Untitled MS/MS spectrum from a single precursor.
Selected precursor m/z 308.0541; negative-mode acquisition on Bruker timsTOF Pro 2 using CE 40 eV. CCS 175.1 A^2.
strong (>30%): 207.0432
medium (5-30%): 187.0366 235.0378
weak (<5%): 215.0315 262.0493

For [M-H]- the neutral molecule weighs 308.0541 + 1.0073 = 309.0614.
Accurate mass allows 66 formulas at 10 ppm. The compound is C15H10F3NO3 (+0.3 ppm, 10 rings plus double bonds).
Fragment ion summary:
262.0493 C14H7F3NO-, loss of formic acid (or H2O + CO) (CH2O2)
235.0378 C13H6F3O-, loss of C2H3NO2
215.0315 C13H5F2O-, loss of C2H4FNO2
207.0432 C12H6F3-, loss of C3H3NO3
187.0366 C12H5F2-, loss of C3H4FNO3
Everything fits C(=O)(O)CNC(=O)c1ccc(-c2cc(F)c(F)c(F)c2)cc1, a C15H10F3NO3 molecule.
Other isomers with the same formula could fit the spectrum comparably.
